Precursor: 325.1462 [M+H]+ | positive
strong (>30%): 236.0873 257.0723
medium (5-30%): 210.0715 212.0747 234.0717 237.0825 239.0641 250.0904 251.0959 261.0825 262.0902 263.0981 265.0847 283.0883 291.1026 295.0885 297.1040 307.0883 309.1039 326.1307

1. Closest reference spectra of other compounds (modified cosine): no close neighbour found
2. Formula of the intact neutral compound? C18H17FN4O
3. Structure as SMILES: C1CCC(c2ccc(-c3nc4c(C(N)=O)cccc4[nH]3)c(F)c2)N1
4. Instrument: Orbitrap ID-X
5. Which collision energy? 60% (normalized)
